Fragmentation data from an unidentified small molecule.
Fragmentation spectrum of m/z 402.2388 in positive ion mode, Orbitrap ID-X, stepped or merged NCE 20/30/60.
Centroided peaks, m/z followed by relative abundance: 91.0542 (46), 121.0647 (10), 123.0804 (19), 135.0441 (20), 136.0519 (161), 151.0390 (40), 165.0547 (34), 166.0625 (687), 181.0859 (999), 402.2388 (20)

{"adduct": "[M+H]+", "formula": "C22H31N3O4", "smiles": "COc1ccc(CN2CCN(C(=O)Cn3c(C)ccc3C)CC2)c(OC)c1OC"}
